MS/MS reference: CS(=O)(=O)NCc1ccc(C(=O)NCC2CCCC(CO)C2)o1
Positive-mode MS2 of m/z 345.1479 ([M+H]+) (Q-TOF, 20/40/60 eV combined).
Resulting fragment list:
67.054, int 2 = C5H7+; 81.033, int 5 = C5H5O+; 81.070, int 3 = C6H9+; 94.029, int 8 = C5H4NO+; 95.013, int 7 = C5H3O2+; 96.045, int 3 = C5H6NO+;
107.086, int 5 = C8H11+; 109.029, int 3 = C6H5O2+; 109.101, int 27 = C8H13+; 112.040, int 3 = C5H6NO2+; 122.024, int 90 = C6H4NO2+; 124.040, int 6 = C6H6NO2+;
126.129, int 3 = C8H16N+; 138.056, int 4 = C7H8NO2+; 202.018, int 100 = C7H8NO4S+; 219.044, int 23; 231.044, int 34 = C8H11N2O4S+; 250.144, int 69 = C14H20NO3+;
327.138, int 58 = C15H23N2O4S+; 345.148, int 79 = C15H25N2O5S+
CCS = 179.1
